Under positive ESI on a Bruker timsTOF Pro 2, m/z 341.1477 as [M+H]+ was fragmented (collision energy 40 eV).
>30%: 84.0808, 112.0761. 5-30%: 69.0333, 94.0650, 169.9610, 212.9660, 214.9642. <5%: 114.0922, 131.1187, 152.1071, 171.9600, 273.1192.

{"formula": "C17H19F3N2O2", "name": "1-cyclopropanecarbonyl-N-[2-(trifluoromethyl)phenyl]piperidine-4-carboxamide", "smiles": "C1CC1C(=O)N1CCC(C(=O)Nc2ccccc2C(F)(F)F)CC1"}
